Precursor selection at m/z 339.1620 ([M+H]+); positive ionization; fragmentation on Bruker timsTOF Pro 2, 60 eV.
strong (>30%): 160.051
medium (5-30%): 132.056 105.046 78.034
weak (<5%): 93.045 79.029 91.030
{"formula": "C19H19FN4O", "rdbe": "12", "groups": "amide, benzene ring, pyrrolidine, pyrazole, pyrimidine, aryl fluoride", "smiles": "Cc1ccn2ncc(C(=O)N3CCCC3Cc3cccc(F)c3)c2n1", "name": "2-[(3-fluorophenyl)methyl]-1-{5-methylpyrazolo[1,5-a]pyrimidine-3-carbonyl}pyrrolidine"}
